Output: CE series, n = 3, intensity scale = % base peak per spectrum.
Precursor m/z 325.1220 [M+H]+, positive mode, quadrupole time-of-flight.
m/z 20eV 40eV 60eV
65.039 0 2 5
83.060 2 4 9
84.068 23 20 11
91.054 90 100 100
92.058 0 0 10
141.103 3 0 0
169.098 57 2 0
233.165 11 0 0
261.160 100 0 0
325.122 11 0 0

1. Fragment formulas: 169.098 C8H13N2O2+, 91.054 C7H7+, 84.068 C4H8N2+
2. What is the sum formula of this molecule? C15H20N2O4S
3. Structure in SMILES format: O=C1OCCC1N1CCN(S(=O)(=O)Cc2ccccc2)CC1
